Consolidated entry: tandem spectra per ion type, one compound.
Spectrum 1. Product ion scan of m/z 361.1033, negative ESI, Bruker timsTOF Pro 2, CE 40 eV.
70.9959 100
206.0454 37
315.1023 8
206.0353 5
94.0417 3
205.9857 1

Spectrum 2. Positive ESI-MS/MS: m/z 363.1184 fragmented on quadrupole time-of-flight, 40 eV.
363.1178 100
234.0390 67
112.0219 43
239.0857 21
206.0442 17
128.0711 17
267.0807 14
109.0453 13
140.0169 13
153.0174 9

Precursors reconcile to 362.1106 from 361.1033 as [M-H]-, 362.1111 from 363.1184 as [M+H]+.
Formula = C18H19FN2O3S
Fragments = from the [M+H]+ precursor, 267.0807 C12H15N2O3S+; 234.0390 C12H9FNOS+; 206.0442 C11H9FNS+; 128.0711 C6H10NO2+; 112.0219 C5H6NS+
Name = 1-{2-[(4-fluorophenyl)methyl]-4-methyl-1,3-thiazole-5-carbonyl}-3-methylpyrrolidine-3-carboxylic acid
Smiles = Cc1nc(Cc2ccc(F)cc2)sc1C(=O)N1CCC(C)(C(=O)O)C1
